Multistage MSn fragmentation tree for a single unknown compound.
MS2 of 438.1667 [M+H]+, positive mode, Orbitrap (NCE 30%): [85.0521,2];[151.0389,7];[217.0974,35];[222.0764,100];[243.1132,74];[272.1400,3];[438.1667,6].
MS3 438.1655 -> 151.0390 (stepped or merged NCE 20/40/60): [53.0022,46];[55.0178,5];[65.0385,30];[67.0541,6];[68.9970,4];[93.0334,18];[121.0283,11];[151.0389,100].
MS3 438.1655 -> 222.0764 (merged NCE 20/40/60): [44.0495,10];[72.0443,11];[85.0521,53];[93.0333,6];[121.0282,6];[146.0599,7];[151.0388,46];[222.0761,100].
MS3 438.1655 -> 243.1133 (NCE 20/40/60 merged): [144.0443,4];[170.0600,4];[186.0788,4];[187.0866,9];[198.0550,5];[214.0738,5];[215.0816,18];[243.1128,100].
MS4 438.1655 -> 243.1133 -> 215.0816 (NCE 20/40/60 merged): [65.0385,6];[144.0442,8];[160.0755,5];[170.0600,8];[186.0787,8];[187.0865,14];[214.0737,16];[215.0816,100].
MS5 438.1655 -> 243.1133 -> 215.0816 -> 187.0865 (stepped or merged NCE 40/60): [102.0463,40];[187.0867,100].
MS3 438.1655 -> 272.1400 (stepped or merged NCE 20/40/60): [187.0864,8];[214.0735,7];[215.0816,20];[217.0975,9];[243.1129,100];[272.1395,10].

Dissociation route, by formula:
C23H24N3O6+ -(C15H17N3O3)-> C8H7O3+
C23H24N3O6+ -(C12H12N2O2)-> C11H12NO4+
C23H24N3O6+ -(C9H9NO4)-> C14H15N2O2+ -(C2H4)-> C12H11N2O2+ -(CO)-> C11H11N2O+
C23H24N3O6+ -(C8H6O4)-> C15H18N3O2+
formula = C23H23N3O6
smiles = CCOc1ccc(-c2ccc(=O)n(CCNC(=O)COc3ccc4c(c3)OCO4)n2)cc1
